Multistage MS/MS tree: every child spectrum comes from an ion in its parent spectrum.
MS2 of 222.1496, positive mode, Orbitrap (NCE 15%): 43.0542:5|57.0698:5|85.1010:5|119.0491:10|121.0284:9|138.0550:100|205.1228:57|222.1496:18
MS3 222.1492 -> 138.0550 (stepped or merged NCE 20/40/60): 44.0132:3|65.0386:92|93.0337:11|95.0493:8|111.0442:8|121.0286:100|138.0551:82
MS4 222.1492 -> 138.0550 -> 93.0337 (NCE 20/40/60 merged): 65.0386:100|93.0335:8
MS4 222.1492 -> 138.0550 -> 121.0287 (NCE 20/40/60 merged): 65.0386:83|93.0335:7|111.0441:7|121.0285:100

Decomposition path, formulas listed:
C13H20NO2+ -(C6H12)-> C7H8NO2+ -(CH3NO)-> C6H5O+
C13H20NO2+ -(C6H12)-> C7H8NO2+ -(H3N)-> C7H5O2+
Question: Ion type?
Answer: [M+H]+
Question: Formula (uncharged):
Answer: C13H19NO2
Question: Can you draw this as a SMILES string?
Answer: CCCCCCOc1ccccc1C(N)=O
Question: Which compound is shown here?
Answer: exalamide
